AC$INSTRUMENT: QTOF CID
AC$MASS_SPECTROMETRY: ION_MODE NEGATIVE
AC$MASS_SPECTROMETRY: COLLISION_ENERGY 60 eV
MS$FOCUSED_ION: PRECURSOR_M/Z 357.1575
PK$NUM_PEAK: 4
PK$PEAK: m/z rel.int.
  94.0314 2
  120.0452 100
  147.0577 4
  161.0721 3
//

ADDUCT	[M-H]-
CANDIDATE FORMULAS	C18H22N4O4 (+1.9 ppm), C21H21F3N2 (-2.5 ppm), C18H30O3S2 (+3.2 ppm); 66 CHNOPSFCl formulas within 10 ppm
FORMULA	C18H22N4O4
FRAGMENTS	147.0577 C8H7N2O-, 120.0452 C7H6NO-
SMILES	COC1CCN(Cc2nc(C(=O)N3CCc4ccnc(O)c4C3)co2)C1
